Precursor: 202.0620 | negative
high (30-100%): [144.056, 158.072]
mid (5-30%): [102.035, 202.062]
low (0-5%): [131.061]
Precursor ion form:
[M-H]-
Formulas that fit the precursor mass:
C10H9N3O2 (-1.0 ppm), C7H13ClF3N (+2.0 ppm), C5H10ClN7 (+3.2 ppm)
Which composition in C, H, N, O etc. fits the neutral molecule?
C10H9N3O2
Annotated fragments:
158.072 C9H8N3-; 144.056 C8H6N3-
Annotated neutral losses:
CO2 (carbon dioxide) to 158.072
Which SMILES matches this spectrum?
Cn1ncnc1-c1ccc(C(=O)O)cc1
Which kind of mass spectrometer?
Orbitrap ID-X
Energy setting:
30% (normalized)
